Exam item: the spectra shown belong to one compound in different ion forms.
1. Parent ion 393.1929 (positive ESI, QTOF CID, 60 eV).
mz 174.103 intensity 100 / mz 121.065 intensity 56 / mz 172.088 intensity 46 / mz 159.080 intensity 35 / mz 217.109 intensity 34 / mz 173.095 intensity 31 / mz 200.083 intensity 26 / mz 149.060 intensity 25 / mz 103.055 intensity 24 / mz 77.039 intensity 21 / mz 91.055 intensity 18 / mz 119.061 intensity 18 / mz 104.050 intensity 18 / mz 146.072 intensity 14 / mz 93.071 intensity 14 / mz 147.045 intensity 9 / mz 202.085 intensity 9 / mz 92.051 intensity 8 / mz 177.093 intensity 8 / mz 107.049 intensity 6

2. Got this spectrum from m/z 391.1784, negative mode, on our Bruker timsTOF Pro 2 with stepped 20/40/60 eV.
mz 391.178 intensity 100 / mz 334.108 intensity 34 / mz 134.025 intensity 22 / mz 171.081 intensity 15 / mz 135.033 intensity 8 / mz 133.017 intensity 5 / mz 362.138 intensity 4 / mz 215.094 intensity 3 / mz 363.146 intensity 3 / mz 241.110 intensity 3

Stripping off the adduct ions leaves 392.1856 from 393.1929 as [M+H]+; 392.1857 from 391.1784 as [M-H]-.
1. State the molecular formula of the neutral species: C22H24N4O3
2. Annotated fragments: from the [M-H]- precursor, 363.146 C20H19N4O3-, 362.138 C20H18N4O3-, 334.108 C18H14N4O3-, 215.094 C11H11N4O-
3. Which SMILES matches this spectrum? CCOc1ccc2c(c1)C(NC(=O)c1ccc(-c3n[nH]c(CC)n3)cc1)CCO2
